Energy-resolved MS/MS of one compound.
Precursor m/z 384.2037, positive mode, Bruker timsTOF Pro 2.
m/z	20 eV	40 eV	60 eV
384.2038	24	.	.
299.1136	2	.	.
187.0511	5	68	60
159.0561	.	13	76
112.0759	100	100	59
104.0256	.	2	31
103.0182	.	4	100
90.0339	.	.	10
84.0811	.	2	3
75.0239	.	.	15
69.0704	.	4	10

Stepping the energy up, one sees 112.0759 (C6H10NO+) lose its lead to 103.0182 (C7H3O+).
So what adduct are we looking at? [M+H]+
Fragment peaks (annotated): 187.0511 C10H7N2O2+; 159.0561 C9H7N2O+; 112.0759 C6H10NO+; 103.0182 C7H3O+; 75.0239 C6H3+; 69.0704 C5H9+
State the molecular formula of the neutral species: C20H25N5O3
Name: 1-[4-(3-methyl-1,2,4-oxadiazol-5-yl)benzoyl]-4-(piperidine-1-carbonyl)piperazine
SMILES: Cc1noc(-c2ccc(C(=O)N3CCN(C(=O)N4CCCCC4)CC3)cc2)n1
